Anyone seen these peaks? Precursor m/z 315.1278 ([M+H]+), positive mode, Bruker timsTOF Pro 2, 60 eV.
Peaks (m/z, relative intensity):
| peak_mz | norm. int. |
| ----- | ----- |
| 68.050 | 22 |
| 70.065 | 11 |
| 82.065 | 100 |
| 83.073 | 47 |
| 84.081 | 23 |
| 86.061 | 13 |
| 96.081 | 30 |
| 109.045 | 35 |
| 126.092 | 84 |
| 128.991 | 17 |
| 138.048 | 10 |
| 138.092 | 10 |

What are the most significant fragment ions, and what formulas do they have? 126.092 C7H12NO+, 83.073 C5H9N+, 82.065 C5H8N+
Suggest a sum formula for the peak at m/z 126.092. C7H12NO+
What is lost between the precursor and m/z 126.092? C8H9ClFNO
Q: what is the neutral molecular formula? C15H20ClFN2O2
Determine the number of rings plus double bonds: 6
Assigned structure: CNCC1CCN(C(=O)C(C)Oc2ccc(F)cc2Cl)C1
